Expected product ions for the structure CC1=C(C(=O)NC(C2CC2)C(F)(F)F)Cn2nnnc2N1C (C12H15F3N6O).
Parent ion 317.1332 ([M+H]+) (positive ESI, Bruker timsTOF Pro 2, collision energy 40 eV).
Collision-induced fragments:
>30%: 122.0719,124.0876,103.0359,138.0670,93.0453,80.0505,110.0609,95.0610
5-30%: 81.0455,150.0673,83.0612,83.0301,77.0207,109.0555,82.0466,81.0579,97.0766,82.0658,125.0713,107.0609
